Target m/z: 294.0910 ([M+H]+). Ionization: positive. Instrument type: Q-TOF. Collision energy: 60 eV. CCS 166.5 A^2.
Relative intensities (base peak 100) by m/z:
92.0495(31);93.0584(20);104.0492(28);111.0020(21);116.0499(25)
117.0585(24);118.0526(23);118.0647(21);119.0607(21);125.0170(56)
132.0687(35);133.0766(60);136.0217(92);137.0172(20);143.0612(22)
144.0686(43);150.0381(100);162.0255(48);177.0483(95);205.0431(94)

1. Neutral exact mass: 293.0834
2. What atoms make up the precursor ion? C13H16N3O3S+
3. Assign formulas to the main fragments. 205.0431 C10H9N2OS+, 177.0483 C9H9N2S+, 162.0255 C8H6N2S+, 144.0686 C9H8N2+, 133.0766 C8H9N2+
4. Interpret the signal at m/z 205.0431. C10H9N2OS+
5. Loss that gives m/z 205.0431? C3H7NO2
6. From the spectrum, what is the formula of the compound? C13H15N3O3S
7. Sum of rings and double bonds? 8
8. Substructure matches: carboxylic acid; amide; thiazole
9. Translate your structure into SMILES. Cc1cc(C(=O)NCCC(=O)O)c(C)n1-c1nccs1
